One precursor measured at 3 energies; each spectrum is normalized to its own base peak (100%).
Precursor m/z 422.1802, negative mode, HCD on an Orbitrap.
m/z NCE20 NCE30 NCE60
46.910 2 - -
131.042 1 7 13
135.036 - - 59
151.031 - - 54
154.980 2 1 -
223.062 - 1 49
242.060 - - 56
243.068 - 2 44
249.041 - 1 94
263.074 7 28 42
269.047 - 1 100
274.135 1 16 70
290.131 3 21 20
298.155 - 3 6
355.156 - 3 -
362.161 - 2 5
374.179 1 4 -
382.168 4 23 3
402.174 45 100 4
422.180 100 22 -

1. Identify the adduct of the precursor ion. [M-H]-
2. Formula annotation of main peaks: 402.174 C20H22F2N5O2-; 382.168 C20H21FN5O2-; 290.131 C15H17FN3O2-; 135.036 C7H4FN2-; 131.042 C5H5F2N2-
3. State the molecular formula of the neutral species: C20H24F3N5O2
4. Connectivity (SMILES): CC1CCCCN1CC(=O)Nc1ccc(F)c(NC(=O)c2cnn(C)c2C(F)F)c1
